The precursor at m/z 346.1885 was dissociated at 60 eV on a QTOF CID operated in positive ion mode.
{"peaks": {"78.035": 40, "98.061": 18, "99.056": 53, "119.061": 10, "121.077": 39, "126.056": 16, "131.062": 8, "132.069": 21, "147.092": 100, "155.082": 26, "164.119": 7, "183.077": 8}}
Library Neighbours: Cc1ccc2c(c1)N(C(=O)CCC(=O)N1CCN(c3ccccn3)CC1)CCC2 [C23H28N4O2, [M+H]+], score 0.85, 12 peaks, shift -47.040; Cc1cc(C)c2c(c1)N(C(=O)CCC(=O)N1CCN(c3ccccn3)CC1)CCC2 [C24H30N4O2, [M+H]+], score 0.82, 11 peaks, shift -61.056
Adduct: [M+H]+
Neutral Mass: 345.1801
Formula: C17H23N5O3
Fragments: 155.082 C7H11N2O2+; 147.092 C9H11N2+; 132.069 C8H8N2+; 126.056 C6H8NO2+; 121.077 C7H9N2+; 99.056 C4H7N2O+; 98.061 C5H8NO+; 78.035 C5H4N+
Groups: amide; lactam; pyridine; piperazine
Smiles: N1(c2ccccn2)CCN(C(=O)CCC(=O)N2CCNC(=O)C2)CC1
